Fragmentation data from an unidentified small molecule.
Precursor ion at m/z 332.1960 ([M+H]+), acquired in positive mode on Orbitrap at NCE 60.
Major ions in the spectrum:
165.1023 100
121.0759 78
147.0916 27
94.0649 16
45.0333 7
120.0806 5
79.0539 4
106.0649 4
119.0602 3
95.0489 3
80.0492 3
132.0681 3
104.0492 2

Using [M+H]+, the arithmetic 332.1960 - 1.0073 gives 331.1887 Da for M.
13 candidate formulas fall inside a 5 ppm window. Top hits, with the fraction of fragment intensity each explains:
C12H26N7O2P +0.5 ppm, 100%
C11H22FN9O2 +2.0 ppm, 100%
C18H25N3O3 -2.6 ppm, 100%
C11H25N9OS -4.7 ppm, 100%
C16H24F3N3O +4.8 ppm, 100%
Tie-break: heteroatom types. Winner C18H25N3O3 (-2.6 ppm, RDBE 8); runner-up C12H26N7O2P needs more element kinds.
Key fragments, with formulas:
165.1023 C9H13N2O+, loss of C9H13NO2
147.0916 C9H11N2+, loss of C9H15NO3
121.0759 C7H9N2+, loss of C11H17NO3
120.0806 C8H10N+, loss of C10H16N2O3
119.0602 C7H7N2+, loss of C11H19NO3
106.0649 C7H8N+, loss of C11H18N2O3
79.0539 C6H7+, loss of C12H19N3O3
45.0333 C2H5O+, loss of C16H21N3O2
Product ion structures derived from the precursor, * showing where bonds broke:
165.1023 *C1CCCc2c1cnn2CCO
147.0916 *CCn1ncc2c1CCCC2*
121.0759 *C1CCCc2c1cnn2*
119.0602 *C1CCCc2c1cnn2*
In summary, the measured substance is COc1ccc(OC)c(CNC2CCCc3c2cnn3CCO)c1, of composition C18H25N3O3.
